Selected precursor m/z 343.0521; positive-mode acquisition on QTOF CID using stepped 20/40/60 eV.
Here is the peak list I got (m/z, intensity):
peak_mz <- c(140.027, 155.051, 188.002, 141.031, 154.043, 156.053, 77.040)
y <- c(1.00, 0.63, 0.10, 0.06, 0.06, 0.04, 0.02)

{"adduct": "[M+H]+", "formula": "C14H15ClN2O4S", "smiles": "CCN(c1ccccc1Cl)S(=O)(=O)c1cc(C(=O)O)n(C)c1"}
